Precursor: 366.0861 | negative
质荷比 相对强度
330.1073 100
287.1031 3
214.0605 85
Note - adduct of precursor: [M+Cl]-
Molecular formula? C16H17N3O5
What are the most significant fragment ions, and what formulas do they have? 287.1031 C15H15N2O4-
Compound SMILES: c1ccc(C(=O)Nc2ccn(C3CC(O)C(CO)O3)c(=O)n2)cc1
What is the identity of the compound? N4-Benzoyl-2'-deoxycytidine
Instrument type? Orbitrap ID-X
Energy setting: 15% (normalized)
